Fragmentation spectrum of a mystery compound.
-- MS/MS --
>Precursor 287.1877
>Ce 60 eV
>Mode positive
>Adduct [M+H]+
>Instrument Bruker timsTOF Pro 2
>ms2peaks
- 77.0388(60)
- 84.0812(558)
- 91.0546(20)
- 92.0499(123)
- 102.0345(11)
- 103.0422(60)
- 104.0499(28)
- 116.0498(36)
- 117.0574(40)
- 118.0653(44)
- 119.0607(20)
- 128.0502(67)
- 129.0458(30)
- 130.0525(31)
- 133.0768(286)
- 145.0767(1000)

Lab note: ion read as [M+H]+, so M = 287.1877 - 1.0073 = 286.1804 Da.
Mass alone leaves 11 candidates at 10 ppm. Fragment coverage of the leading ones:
C13H23FN4O2 -0.3 ppm, 36%
C16H22N4O +3.7 ppm, 100%
C9H19FN10 +9.1 ppm, 53%
C16H22N4O is favoured by the fragmentation data (+3.7 ppm; RDBE 8).
Fragment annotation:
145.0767 C9H9N2+, loss of C7H14N2O
133.0768 C8H9N2+, loss of C8H14N2O
130.0525 C8H6N2+, loss of C8H17N2O
128.0502 C9H6N+, loss of C7H17N3O
116.0498 C8H6N+, loss of C8H17N3O
92.0499 C6H6N+, loss of C10H17N3O
84.0812 C5H10N+, loss of C11H13N3O; tetrahydropyridinium (piperidine type)
77.0388 C6H5+, loss of C10H18N4O; phenyl
Taken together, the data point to CN(Cc1nc2ccccc2n1C)C(=O)C1CCCCN1 (C16H22N4O).
